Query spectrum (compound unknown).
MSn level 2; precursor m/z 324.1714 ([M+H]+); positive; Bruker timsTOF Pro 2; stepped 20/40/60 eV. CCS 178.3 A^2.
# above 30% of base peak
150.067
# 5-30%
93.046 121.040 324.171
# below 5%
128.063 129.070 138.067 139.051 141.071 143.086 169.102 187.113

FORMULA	C19H21N3O2
SMILES	Cc1ccc(C(=O)N2CC3(CCOCC3)C2c2ccccc2)nn1
